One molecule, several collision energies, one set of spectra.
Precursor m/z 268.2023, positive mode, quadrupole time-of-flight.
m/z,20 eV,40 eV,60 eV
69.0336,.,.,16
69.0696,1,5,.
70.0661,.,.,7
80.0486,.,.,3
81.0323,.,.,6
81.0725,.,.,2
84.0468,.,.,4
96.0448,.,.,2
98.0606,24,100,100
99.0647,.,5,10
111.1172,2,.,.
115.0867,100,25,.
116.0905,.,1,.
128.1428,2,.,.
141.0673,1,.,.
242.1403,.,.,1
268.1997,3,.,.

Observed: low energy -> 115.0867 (C5H11N2O+) base peak; high energy -> 98.0606 (C5H8NO+) base peak.
Question: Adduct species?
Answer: [M+H]+
Question: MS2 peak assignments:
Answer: 115.0867 C5H11N2O+; 98.0606 C5H8NO+; 69.0336 C4H5O+
Question: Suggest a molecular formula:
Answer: C14H25N3O2
Question: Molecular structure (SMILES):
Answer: O=C1CC(CNC(=O)NCC2CCCCCC2)CN1
